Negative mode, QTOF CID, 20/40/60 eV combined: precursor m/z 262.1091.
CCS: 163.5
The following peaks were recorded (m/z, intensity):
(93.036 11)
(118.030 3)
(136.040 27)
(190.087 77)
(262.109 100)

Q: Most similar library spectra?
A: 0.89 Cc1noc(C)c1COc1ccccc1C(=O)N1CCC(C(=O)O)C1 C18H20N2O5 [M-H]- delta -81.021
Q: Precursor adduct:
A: [M-H]-
Q: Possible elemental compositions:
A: C7H17N7O2S (-0.3 ppm), C14H17NO4 (+2.4 ppm), C15H18FNS (+7.5 ppm), C5H16F3N7S (+9.0 ppm), C14H18ClN3 (-9.7 ppm); 15 CHNOPSFCl formulas within 10 ppm
Q: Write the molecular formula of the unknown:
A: C14H17NO4
Q: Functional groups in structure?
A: carboxylic acid; amide; benzene ring
Q: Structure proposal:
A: C(CNC(=O)c1ccccc1OCC1CC1)C(=O)O
Q: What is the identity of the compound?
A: 3-{[2-(cyclopropylmethoxy)phenyl]formamido}propanoic acid
